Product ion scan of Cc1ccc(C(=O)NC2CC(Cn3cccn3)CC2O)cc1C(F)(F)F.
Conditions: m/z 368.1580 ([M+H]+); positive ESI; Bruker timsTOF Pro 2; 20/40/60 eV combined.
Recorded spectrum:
69.0457 35
77.0395 67
79.0552 101
109.0456 111
139.0360 20
147.0925 83
159.0424 352
187.0377 999
204.0638 44
282.1106 79
300.1213 95
350.1488 886
368.1591 450
CCS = 186.4
